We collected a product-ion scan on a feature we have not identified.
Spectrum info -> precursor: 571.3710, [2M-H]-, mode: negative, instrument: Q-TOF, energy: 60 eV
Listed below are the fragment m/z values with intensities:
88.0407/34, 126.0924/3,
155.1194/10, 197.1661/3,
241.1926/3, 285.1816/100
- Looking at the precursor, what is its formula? C28H51N4O8-
- What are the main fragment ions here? 285.1816 C14H25N2O4-, 241.1926 C13H25N2O2-, 197.1661 C11H21N2O-, 155.1194 C8H15N2O-, 88.0407 C3H6NO2-
- What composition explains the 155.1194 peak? C8H15N2O-
- Top-ranked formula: C14H26N2O4
- Annotated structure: CC1CN(C(C(=O)NC(C)C(=O)O)C(C)C)CC(C)O1
